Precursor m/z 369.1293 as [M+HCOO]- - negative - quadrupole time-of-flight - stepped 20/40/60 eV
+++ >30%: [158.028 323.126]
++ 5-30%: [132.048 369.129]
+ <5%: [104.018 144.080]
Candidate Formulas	C16H21FN2O2S (+1.0 ppm), C14H23F2O4P (+2.8 ppm), C14H26FO3PS (-4.1 ppm), C21H21ClO (+9.3 ppm), C13H25FN2O2S2 (-9.4 ppm); 50 CHNOPSFCl formulas within 10 ppm
Formula	C16H21FN2O2S
Smiles	c1(C2(CNC(=O)NCC3(O)CCSC3)CC2)ccccc1F
